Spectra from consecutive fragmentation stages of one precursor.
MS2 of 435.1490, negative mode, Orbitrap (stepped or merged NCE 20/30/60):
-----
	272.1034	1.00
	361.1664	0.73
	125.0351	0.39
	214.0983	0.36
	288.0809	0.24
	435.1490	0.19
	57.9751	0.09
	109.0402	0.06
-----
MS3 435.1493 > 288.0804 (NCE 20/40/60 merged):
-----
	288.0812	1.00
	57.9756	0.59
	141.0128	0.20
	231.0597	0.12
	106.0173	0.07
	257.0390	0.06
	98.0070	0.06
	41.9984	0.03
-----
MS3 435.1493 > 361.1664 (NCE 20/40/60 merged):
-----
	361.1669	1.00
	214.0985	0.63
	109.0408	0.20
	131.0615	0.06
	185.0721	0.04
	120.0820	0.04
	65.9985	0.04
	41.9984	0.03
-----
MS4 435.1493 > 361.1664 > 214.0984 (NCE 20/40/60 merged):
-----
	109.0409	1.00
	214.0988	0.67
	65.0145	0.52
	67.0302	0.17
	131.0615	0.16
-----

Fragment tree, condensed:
C23H23N4O3S- -(C9H9NO)-> C14H14N3O2S-
Q: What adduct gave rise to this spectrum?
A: [M-H]-
Q: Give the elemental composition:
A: C23H24N4O3S
Q: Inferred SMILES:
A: c1(=O)c(C(=O)Nc2ccc(C)c(C)c2)cnc(SCC(=O)NCc2ccccc2)n1C
